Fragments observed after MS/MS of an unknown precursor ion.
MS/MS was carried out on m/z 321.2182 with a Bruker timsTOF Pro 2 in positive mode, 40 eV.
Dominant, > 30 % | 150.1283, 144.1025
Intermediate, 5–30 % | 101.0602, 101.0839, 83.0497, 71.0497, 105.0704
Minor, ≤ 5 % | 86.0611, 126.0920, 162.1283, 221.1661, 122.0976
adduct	[M+H]+
precursor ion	C18H29N2O3+
fragments	150.1283 C10H16N+, 144.1025 C7H14NO2+, 105.0704 C8H9+, 101.0839 C5H11NO+, 101.0602 C5H9O2+, 86.0611 C4H8NO+, 83.0497 C5H7O+, 71.0497 C4H7O+
formula	C18H28N2O3
rdbe	6
groups	amide; alcohol; tertiary amine; benzene ring
smiles	c1cc(CC)c(NC(=O)CN(C)C2(CO)CCOC2)c(CC)c1
